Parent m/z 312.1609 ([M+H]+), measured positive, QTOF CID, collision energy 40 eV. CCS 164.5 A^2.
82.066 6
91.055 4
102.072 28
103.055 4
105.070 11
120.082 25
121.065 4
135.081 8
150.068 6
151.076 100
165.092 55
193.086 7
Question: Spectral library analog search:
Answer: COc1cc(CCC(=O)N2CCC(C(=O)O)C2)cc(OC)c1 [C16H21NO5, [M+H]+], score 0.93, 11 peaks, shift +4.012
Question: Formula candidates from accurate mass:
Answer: C16H22FNO4 (+1.1 ppm), C12H21N7OS (+2.6 ppm), C19H21NO3 (+4.8 ppm), C14H19F2N5O (-6.9 ppm); 28 CHNOPSFCl formulas within 10 ppm
Question: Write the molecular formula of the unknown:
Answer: C16H22FNO4
Question: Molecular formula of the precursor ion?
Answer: C16H23FNO4+
Question: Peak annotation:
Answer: 193.086 C11H13O3+, 165.092 C10H13O2+, 151.076 C9H11O2+, 135.081 C9H11O+, 120.082 C5H11FNO+, 105.070 C8H9+, 102.072 C5H9FN+, 82.066 C5H8N+
Question: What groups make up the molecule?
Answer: amide; alcohol; methoxy; benzene ring; pyrrolidine
Question: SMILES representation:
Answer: COc1cc(CCC(=O)N2CC(F)CC2CO)cc(OC)c1
Question: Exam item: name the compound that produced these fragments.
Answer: 3-(3,5-dimethoxyphenyl)-1-[(2S,4S)-4-fluoro-2-(hydroxymethyl)pyrrolidin-1-yl]propan-1-one
